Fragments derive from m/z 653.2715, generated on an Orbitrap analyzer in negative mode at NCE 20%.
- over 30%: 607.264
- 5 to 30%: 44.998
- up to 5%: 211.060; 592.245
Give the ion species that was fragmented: [M+HCOO]-. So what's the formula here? C33H40N2O9. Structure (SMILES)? COC(=O)C1C2CC3c4[nH]c5cc(OC)ccc5c4CCN3CC2CC(OC(=O)c2cc(OC)c(OC)c(OC)c2)C1OC. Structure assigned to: reserpine. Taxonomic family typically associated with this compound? Apocynaceae.
